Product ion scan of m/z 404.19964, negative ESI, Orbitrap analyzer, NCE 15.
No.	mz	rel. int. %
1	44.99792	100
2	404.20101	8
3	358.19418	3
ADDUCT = [M+HCOO]-
FORMULA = C20H26FN3O2
PRECURSOR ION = C21H27FN3O4-
SMILES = O=C(NCC1(c2ccc(F)cc2)CC1)NC1CCN(C(=O)C2CC2)CC1
